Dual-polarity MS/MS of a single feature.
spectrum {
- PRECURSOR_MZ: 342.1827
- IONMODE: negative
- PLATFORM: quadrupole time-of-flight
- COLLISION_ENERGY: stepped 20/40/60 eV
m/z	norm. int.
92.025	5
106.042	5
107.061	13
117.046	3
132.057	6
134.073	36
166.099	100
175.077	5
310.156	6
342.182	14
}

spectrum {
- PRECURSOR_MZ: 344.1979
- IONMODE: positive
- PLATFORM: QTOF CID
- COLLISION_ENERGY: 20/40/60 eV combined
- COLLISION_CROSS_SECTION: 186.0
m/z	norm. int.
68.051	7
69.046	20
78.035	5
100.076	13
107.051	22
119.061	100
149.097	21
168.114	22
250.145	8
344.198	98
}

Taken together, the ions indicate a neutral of 343.1900 from 342.1827 as [M-H]-, 343.1906 from 344.1979 as [M+H]+.
formula	C19H25N3O3
fragments	from the [M+H]+ precursor, 168.114 C8H14N3O+, 149.097 C10H13O+, 119.061 C7H7N2+, 107.051 C7H7O+, 69.046 C3H5N2+
smiles	CCCOc1cccc(CC(=O)N2CC(OC)CC2c2ncc[nH]2)c1
